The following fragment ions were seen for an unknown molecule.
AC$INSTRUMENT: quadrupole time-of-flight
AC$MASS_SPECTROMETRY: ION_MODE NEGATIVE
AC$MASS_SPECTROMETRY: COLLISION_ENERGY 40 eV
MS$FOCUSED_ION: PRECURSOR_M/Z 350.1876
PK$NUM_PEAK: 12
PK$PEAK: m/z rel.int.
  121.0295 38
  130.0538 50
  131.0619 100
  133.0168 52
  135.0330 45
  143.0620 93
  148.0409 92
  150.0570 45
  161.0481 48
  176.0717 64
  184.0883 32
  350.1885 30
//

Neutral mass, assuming [M-H]-: 350.1876 + 1.0073 = 351.1949 Da.
Elemental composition C21H25N3O2 (+0.6 ppm, RDBE 11), picked from 31 formulas within 10 ppm.
Explained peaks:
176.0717 C10H10NO2-, loss of C11H14N2
148.0409 C8H6NO2-, loss of C13H18N2
143.0620 C9H7N2-, loss of C12H17NO2
131.0619 C8H7N2-, loss of C13H17NO2
130.0538 C8H6N2-, loss of C13H18NO2
The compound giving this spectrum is 2-{1-[(4-ethoxy-3-methoxyphenyl)methyl]pyrrolidin-2-yl}-1H-1,3-benzodiazole, C21H25N3O2, SMILES CCOc1ccc(CN2CCCC2c2nc3ccccc3[nH]2)cc1OC.
